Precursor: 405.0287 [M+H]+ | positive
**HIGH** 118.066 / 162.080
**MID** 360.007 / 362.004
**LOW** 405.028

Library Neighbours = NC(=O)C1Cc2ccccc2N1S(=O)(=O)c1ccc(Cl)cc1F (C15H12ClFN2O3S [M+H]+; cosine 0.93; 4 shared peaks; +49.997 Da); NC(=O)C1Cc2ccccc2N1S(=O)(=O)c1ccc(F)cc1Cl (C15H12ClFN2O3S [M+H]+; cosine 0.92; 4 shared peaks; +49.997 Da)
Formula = C16H12ClF3N2O3S
Fragments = 360.007 C15H10ClF3NO2S+, 118.066 C8H8N+
Neutral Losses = CH3NO (formamide (or NH3 + CO)) to 360.007
Groups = amide, aniline nitrogen, sulfonamide, benzene ring, trifluoromethyl, aryl chloride
Smiles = NC(=O)C1Cc2ccccc2N1S(=O)(=O)c1ccc(Cl)c(C(F)(F)F)c1
Instrument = Bruker timsTOF Pro 2
Collision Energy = 20 eV
Ccs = 182.4
